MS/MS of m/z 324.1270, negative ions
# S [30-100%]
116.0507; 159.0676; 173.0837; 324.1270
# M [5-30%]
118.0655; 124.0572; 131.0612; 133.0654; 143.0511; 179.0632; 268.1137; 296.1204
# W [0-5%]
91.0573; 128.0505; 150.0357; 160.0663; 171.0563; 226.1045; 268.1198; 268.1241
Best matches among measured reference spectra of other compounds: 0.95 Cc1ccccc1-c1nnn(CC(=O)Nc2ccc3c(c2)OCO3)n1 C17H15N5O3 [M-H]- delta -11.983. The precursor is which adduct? [M-H]-. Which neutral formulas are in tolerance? C17H16FN5O (+1.2 ppm), C9H23N7O2S2 (-3.7 ppm), C16H20FNO5 (+5.3 ppm), C19H19NO4 (+8.8 ppm); 39 CHNOPSFCl formulas within 10 ppm. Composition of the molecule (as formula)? C17H16FN5O. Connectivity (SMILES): Cc1ccc(NC(=O)Cn2nnc(-c3ccccc3C)n2)cc1F. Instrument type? Bruker timsTOF Pro 2. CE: 20 eV. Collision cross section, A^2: 182.8.
